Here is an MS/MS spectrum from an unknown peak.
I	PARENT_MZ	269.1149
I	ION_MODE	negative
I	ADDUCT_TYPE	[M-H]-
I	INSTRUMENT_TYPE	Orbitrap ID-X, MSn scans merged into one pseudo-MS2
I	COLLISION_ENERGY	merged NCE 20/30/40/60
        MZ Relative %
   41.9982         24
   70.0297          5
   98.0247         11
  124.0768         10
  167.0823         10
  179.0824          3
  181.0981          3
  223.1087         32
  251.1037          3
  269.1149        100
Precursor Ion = C12H17N2O5-
Fragments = 223.1087 C11H15N2O3-, 167.0823 C8H11N2O2-, 124.0768 C7H10NO-, 98.0247 C4H4NO2-, 41.9982 CNO-
Formula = C12H18N2O5
Rdbe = 5
Smiles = C(=O)(NCC(C)(O)C(=O)O)c1c(C)noc1C(C)C
